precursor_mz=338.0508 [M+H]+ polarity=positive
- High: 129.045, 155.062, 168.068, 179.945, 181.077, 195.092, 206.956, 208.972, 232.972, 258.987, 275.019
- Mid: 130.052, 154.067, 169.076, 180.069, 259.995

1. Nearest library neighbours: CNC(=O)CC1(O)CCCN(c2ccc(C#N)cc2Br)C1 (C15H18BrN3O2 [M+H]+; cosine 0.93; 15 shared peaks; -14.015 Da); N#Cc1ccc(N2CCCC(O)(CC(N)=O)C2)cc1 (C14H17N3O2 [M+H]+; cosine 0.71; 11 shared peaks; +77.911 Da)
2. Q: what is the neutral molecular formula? C14H16BrN3O2
3. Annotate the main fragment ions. 258.987 C12H8BrN2+; 195.092 C13H11N2+; 181.077 C12H9N2+
4. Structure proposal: OC1(CC(N)=O)CCCN(c2ccc(C#N)cc2Br)C1
5. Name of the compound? 2-[1-(2-bromo-4-cyanophenyl)-3-hydroxypiperidin-3-yl]acetamide
6. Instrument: Bruker timsTOF Pro 2
7. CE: 60 eV
8. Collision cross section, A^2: 167.5
